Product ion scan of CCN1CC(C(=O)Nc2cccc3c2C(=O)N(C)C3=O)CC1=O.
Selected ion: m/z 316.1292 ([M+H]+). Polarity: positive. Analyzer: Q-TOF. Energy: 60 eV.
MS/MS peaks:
66.034,0.042 = C4H4N+
75.022,0.024 = C6H3+
82.065,0.022 = C5H8N+
84.045,1.000 = C4H6NO+
84.081,0.093 = C5H10N+
91.043,0.025 = C6H5N+
92.049,0.049 = C6H6N+
94.030,0.040 = C5H4NO+
103.018,0.061 = C7H3O+
112.076,0.192 = C6H10NO+
118.053,0.156 = C7H6N2+
120.044,0.049 = C7H6NO+
133.076,0.060 = C8H9N2+
148.040,0.037 = C8H6NO2+
162.041,0.052 = C8H6N2O2+
177.066,0.072 = C9H9N2O2+
213.067,0.045 = C12H9N2O2+
